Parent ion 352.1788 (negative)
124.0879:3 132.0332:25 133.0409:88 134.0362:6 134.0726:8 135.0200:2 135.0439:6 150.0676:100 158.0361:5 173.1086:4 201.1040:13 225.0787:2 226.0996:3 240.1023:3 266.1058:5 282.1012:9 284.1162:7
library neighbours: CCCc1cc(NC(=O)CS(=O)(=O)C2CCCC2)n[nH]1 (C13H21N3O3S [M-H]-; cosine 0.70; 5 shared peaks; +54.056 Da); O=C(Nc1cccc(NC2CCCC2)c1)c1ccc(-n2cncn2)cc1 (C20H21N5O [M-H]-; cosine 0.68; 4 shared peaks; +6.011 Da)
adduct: [M-H]-
candidate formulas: C13H29Cl2N7 (-0.2 ppm), C16H24FN5O3 (-0.7 ppm), C19H23N5O2 (+2.6 ppm); 18 CHNOPSFCl formulas within 5 ppm
formula: C19H23N5O2
smiles: CC(C)c1cc(NC(=O)c2ccc3c(c2)[nH]c(=O)n3C2CCCC2)n[nH]1
instrument: Orbitrap ID-X
collision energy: NCE 60%
